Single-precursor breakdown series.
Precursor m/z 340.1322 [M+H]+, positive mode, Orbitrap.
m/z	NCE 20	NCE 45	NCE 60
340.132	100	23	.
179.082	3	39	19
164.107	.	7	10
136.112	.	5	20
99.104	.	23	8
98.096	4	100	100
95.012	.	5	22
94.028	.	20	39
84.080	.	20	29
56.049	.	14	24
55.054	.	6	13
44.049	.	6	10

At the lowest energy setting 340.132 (C15H22N3O4S+) is the base peak; at the highest, 98.096 (C6H12N+) is.
Identify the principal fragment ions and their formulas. 179.082 C9H11N2O2+; 99.104 C6H13N+; 98.096 C6H12N+; 94.028 C5H4NO+; 84.080 C5H10N+; 56.049 C3H6N+; 55.054 C4H7+. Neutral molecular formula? C15H21N3O4S. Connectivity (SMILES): CC1CCN(S(=O)(=O)c2ccc(-c3nnc(C(C)C)o3)o2)CC1. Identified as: 4-METHYL-1-({5-[5-(PROPAN-2-YL)-1,3,4-OXADIAZOL-2-YL]FURAN-2-YL}SULFONYL)PIPERIDINE.
